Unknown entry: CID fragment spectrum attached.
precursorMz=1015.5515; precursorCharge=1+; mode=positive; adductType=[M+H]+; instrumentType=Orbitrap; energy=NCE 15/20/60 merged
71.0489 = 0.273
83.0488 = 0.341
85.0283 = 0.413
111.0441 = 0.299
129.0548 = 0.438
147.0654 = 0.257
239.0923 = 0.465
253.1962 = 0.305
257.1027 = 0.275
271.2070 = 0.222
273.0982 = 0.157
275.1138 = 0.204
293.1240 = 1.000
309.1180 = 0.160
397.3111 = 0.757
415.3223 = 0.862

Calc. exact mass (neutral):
1014.5399
Can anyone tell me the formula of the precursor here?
C51H83O20+
m/z 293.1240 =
C12H21O8+
Which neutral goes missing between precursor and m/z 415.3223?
C24H40O17
What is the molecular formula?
C51H82O20
Natural-product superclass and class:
Terpenoids > Steroids > Spirostane steroids
Best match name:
Formosanin C
Structure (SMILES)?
CC1CCC2(OC1)OC1CC3C4CC=C5CC(OC6OC(CO)C(OC7OC(C)C(OC8OC(C)C(O)C(O)C8O)C(O)C7O)C(O)C6OC6OC(C)C(O)C(O)C6O)CCC5(C)C4CCC3(C)C1C2C
